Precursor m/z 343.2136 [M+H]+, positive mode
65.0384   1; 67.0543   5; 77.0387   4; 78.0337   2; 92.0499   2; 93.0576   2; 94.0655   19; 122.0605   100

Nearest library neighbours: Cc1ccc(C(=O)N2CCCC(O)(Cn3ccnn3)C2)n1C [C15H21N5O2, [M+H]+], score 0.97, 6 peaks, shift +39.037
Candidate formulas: C19H26N4O2 (+2.2 ppm), C17H31N2O3P (-2.6 ppm), C18H31ClN2O2 (-3.2 ppm), C16H30ClF3N2 (+4.0 ppm); 33 CHNOPSFCl formulas within 10 ppm
Which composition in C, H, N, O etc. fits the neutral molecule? C19H26N4O2
Which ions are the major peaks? 122.0605 C7H8NO+; 94.0655 C6H8N+; 77.0387 C6H5+; 67.0543 C5H7+
For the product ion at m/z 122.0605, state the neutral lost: C12H19N3O
Can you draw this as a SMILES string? Cc1ccc(C(=O)NCCN(C(=O)c2ccc(C)n2C)C2CC2)n1C
Exam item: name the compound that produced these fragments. N-cyclopropyl-N-{2-[(1,5-dimethyl-1H-pyrrol-2-yl)formamido]ethyl}-1,5-dimethyl-1H-pyrrole-2-carboxamide
MS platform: Bruker timsTOF Pro 2
Energy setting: 60 eV
Collision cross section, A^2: 186.9
